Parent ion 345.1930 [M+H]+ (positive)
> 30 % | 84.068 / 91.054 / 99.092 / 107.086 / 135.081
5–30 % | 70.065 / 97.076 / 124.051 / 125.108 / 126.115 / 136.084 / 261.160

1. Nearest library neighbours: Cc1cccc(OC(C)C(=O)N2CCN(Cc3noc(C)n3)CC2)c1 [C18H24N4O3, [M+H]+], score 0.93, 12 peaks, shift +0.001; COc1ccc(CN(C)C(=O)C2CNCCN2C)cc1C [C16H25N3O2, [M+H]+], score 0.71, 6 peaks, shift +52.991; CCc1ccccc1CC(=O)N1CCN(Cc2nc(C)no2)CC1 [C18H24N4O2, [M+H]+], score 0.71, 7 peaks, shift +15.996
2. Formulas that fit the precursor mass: C16H29N2O4P (-2.2 ppm), C17H32Cl2F2 (+2.4 ppm), C18H24N4O3 (+2.6 ppm), C14H30ClFN2O4 (-6.1 ppm), C18H27ClF2N2 (+7.7 ppm); 42 CHNOPSFCl formulas within 10 ppm
3. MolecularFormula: C18H24N4O3
4. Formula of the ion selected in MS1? C18H25N4O3+
5. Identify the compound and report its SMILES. Cc1ccc(OC(C)C(=O)N2CCN(Cc3noc(C)n3)CC2)cc1
6. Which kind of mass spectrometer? Bruker timsTOF Pro 2
7. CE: 40 eV
8. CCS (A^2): 183.2
